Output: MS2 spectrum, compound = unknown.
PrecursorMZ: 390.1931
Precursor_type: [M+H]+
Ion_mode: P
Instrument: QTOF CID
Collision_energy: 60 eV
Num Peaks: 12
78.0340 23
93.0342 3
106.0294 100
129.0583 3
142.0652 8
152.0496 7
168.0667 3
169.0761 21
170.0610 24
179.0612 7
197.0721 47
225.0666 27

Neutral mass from [M+H]+: 390.1931 - 1.0073 = 389.1858 Da.
77 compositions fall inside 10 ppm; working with C22H23N5O2 (+1.7 ppm; RDBE 14).
Working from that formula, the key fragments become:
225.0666 C13H9N2O2+, loss of C9H15N3
197.0721 C12H9N2O+, loss of C10H15N3O
179.0612 C12H7N2+, loss of C10H17N3O2
170.0610 C11H8NO+, loss of C11H16N4O
169.0761 C11H9N2+, loss of C11H15N3O2
152.0496 C11H6N+, loss of C11H18N4O2
142.0652 C10H8N+, loss of C12H16N4O2
106.0294 C6H4NO+, loss of C16H20N4O
78.0340 C5H4N+, loss of C17H20N4O2
Proposed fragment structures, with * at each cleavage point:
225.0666 *C(=O)c1cccc(NC(=O)c2cccnc2)c1
197.0721 *c1cccc(NC(=O)c2cccnc2)c1
170.0610 *c1cccc(C(=O)N2CCCC2*)c1
106.0294 *C(=O)c1cccnc1
Spectrum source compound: Cc1n[nH]c(C)c1C1CCCN1C(=O)c1cccc(NC(=O)c2cccnc2)c1, C22H23N5O2.
Remember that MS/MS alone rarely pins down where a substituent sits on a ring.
